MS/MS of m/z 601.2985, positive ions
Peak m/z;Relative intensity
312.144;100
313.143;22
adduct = [2M+Na]+
formula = C14H19N5O2
fragments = 312.144 C14H19N5NaO2+
rdbe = 8
instrument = Bruker timsTOF Pro 2
collision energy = 60 eV
ccs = 245.6
